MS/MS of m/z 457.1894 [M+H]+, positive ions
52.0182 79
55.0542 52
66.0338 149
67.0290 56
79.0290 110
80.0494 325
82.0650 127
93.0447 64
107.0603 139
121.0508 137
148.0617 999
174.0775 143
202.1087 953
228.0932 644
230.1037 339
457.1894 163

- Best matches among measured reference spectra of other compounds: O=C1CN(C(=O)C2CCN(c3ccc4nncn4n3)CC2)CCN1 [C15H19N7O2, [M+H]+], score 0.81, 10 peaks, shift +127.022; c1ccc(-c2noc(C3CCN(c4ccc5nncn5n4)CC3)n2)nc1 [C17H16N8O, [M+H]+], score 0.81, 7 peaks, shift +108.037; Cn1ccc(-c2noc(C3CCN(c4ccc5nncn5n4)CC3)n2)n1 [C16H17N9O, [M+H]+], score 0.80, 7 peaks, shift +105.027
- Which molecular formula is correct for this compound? C24H21FN8O
- Formula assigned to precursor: C24H22FN8O+
- Exercise: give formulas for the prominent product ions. 230.1037 C11H12N5O+, 228.0932 C13H11FN3+, 202.1087 C10H12N5+, 174.0775 C8H8N5+, 148.0617 C6H6N5+, 107.0603 C6H7N2+, 80.0494 C5H6N+, 66.0338 C4H4N+
- Which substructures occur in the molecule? amide; benzene ring; piperidine; imidazole; aryl fluoride
- Structure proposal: O=C(Nc1ccc2nc(-c3cccc(F)c3)[nH]c2c1)C1CCN(c2ccc3nncn3n2)CC1
- Instrument: Orbitrap ID-X, MSn scans merged into one pseudo-MS2
- Which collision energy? merged NCE 20/40/45/60
